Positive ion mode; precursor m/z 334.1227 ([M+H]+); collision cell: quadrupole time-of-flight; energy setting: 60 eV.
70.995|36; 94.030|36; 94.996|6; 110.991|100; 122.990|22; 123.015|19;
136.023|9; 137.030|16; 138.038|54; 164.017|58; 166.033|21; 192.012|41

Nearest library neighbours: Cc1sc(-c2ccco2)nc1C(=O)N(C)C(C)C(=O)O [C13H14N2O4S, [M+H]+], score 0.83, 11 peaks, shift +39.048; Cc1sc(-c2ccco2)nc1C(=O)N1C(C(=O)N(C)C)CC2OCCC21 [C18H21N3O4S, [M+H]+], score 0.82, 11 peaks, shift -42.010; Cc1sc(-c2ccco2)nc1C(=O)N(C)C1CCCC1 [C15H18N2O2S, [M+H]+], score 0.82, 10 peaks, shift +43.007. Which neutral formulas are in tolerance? C16H19N3O3S (+2.1 ppm), C14H21FNO5P (+3.9 ppm), C19H15F4N (+4.1 ppm), C9H24N3O6PS (+9.2 ppm); 68 CHNOPSFCl formulas within 10 ppm. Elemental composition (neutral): C16H19N3O3S. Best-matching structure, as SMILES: Cc1sc(-c2ccco2)nc1C(=O)N(CC(N)=O)C1CCCC1. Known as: 2-{N-cyclopentyl-1-[2-(furan-2-yl)-5-methyl-1,3-thiazol-4-yl]formamido}acetamide.
